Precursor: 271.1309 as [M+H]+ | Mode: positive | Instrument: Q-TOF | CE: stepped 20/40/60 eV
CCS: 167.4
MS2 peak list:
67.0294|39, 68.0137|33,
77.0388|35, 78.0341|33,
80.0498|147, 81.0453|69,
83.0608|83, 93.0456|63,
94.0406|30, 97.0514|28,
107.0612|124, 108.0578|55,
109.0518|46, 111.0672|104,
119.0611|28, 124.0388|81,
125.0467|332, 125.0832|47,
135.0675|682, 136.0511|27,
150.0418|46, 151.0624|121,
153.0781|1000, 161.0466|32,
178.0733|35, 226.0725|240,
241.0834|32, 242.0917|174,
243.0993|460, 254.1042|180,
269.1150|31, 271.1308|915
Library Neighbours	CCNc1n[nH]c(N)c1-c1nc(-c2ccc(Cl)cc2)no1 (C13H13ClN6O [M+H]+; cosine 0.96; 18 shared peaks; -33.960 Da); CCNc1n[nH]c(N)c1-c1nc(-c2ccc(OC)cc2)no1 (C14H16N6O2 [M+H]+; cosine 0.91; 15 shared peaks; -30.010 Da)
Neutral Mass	270.1229
Formula	C13H14N6O
Precursor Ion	C13H15N6O+
Fragments	254.1042 C13H12N5O+; 243.0993 C11H11N6O+; 242.0917 C11H10N6O+; 226.0725 C11H8N5O+; 111.0672 C4H7N4+
Smiles	CCNc1n[nH]c(N)c1-c1nc(-c2ccccc2)no1
Name	N3-ethyl-4-(3-phenyl-1,2,4-oxadiazol-5-yl)-1H-pyrazole-3,5-diamine
